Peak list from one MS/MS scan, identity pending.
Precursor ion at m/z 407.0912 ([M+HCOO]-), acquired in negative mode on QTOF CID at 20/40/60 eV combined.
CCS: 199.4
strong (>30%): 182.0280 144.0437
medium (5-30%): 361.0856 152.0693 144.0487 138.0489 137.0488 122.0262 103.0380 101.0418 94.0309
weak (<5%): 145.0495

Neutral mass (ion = [M+HCOO]-): 407.0912 - 44.9982 = 362.0930 Da.
128 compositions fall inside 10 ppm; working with C17H18N2O5S (-1.8 ppm; RDBE 10).
Annotated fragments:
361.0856 C17H17N2O5S-, loss of formic acid from the adduct (CH2O2)
182.0280 C8H8NO2S-, loss of C10H11NO5
144.0437 C9H6NO-, loss of C9H13NO6S
137.0488 C7H7NO2-, loss of C11H12NO5S
These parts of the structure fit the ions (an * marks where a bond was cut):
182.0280 *NC1CS(=O)(=O)c2ccccc21
Output: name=1-(3,4-dimethoxyphenyl)-3-(1,1-dioxo-2,3-dihydro-1lambda6-benzothiophen-3-yl)urea; formula=C17H18N2O5S; smiles=c1c(NC(=O)NC2CS(=O)(=O)c3ccccc32)ccc(OC)c1OC
